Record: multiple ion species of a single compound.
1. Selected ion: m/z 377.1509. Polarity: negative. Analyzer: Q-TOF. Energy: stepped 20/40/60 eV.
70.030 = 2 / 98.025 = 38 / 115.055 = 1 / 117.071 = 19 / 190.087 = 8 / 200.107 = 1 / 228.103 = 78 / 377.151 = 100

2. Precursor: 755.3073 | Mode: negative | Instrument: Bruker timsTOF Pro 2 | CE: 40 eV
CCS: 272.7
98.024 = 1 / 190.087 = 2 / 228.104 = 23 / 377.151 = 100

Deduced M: 378.1582 from 377.1509 as [M-H]-, 378.1573 from 755.3073 as [2M-H]-.
1. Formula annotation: C22H22N2O4
2. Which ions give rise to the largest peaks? from the [2M-H]- precursor, 377.151 C22H21N2O4-; 228.104 C14H14NO2-
3. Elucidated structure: O=C(O)C1CN(C(=O)C2CC(=O)N(c3ccccc3)C2)CC1c1ccccc1
